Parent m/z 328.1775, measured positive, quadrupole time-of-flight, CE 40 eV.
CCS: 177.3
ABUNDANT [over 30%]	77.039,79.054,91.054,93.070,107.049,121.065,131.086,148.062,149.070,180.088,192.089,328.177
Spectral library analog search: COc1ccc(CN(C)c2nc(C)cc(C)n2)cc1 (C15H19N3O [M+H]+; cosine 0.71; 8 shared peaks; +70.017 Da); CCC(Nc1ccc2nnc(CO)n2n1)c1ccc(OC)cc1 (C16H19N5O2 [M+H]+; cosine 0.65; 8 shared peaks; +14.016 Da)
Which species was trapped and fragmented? [M+H]+
Mass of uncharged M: 327.1695
Which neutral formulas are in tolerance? C17H21N5O2 (+2.1 ppm), C15H26N3O3P (-2.9 ppm), C14H27F2NO3S (+6.9 ppm), C15H31Cl2NO2 (-9.1 ppm); 30 CHNOPSFCl formulas within 10 ppm
What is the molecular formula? C17H21N5O2
Which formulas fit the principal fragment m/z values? 192.089 C8H10N5O+, 131.086 C10H11+, 121.065 C8H9O+, 93.070 C7H9+, 91.054 C7H7+
Assigned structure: COCc1cc(N2CCC(C)CC2c2ccco2)n2ncnc2n1
